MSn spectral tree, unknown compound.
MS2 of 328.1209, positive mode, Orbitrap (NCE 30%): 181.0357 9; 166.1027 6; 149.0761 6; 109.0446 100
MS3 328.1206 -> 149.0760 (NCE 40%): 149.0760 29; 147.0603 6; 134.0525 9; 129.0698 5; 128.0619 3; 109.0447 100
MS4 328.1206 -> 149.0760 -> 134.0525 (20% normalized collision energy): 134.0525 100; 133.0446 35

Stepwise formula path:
C16H15FN5O2+ -(C6H5N5O2)-> C10H10F+ -(CH3)-> C9H7F+
1. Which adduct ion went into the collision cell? [M+H]+
2. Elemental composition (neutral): C16H14FN5O2
3. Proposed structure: O=C(c1[nH]nc2c(=O)[nH]cnc12)N(Cc1ccccc1F)C1CC1
